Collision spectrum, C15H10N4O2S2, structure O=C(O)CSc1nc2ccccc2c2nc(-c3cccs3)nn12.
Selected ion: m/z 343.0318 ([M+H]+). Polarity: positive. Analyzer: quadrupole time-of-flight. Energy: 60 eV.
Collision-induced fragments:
125.017	100
98.006	40
110.006	40
117.045	31
145.040	26
144.056	25
104.049	25
102.034	22
269.049	22
283.011	21	C13H7N4S2+
160.009	19
161.017	19
129.045	18
132.056	17
105.045	16
124.009	15
